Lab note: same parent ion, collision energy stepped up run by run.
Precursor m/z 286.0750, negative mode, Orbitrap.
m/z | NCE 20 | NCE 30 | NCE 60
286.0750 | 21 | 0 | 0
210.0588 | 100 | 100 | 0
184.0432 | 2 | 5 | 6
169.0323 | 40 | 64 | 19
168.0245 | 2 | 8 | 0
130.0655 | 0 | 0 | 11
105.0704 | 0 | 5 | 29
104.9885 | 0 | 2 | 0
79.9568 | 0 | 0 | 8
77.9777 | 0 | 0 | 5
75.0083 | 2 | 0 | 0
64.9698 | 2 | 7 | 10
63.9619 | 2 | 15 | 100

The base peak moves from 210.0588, C10H12NO2S-, at the lowest energy to 63.9619, O2S-, at the highest.
ADDUCT	[M-H]-
FORMULA	C12H17NO5S
SMILES	c1(S(=O)(=O)NC(COC)C(=O)O)ccc(C)cc1C
